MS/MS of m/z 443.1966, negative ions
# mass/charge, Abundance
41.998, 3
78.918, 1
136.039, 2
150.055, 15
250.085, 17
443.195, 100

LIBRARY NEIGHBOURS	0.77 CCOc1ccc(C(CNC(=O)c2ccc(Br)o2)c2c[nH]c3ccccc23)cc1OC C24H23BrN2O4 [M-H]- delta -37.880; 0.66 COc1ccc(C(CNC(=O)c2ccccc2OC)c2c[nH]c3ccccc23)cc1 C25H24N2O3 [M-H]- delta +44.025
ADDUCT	[M-H]-
FORMULA	C27H28N2O4
FRAGMENTS	250.085 C16H12NO2-; 150.055 C8H8NO2-; 41.998 CNO-
SMILES	CCOc1ccc(C(CNC(=O)c2ccccc2OC)c2c[nH]c3ccccc23)cc1OC
INSTRUMENT	Orbitrap ID-X
COLLISION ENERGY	20% (normalized)
